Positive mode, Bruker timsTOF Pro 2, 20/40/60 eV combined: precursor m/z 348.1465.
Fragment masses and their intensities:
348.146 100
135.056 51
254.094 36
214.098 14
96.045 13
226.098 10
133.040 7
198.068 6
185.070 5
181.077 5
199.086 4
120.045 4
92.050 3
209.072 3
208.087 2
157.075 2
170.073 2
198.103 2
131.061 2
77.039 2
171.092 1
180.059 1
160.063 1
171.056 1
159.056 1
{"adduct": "[M+H]+", "neutral_mass": "347.1382", "precursor_ion": "C19H18N5O2+", "formula": "C19H17N5O2", "smiles": "C(=O)(Nc1ccncc1)c1cccc(NC(=O)c2n[nH]c3c2CCC3)c1"}
